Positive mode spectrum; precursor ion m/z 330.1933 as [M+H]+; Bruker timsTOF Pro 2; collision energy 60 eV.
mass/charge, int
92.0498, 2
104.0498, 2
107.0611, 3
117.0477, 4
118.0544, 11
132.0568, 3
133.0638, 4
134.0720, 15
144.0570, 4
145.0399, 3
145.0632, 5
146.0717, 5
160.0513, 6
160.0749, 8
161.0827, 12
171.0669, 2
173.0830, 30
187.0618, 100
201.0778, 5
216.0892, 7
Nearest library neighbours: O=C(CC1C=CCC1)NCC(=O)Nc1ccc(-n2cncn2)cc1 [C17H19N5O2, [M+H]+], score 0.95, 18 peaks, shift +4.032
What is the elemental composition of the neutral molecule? C17H23N5O2
Proposed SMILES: CC(C(=O)NCC(=O)Nc1ccc(-n2cncn2)cc1)C(C)(C)C
Chemical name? 2,3,3-trimethyl-N-({[4-(1H-1,2,4-triazol-1-yl)phenyl]carbamoyl}methyl)butanamide
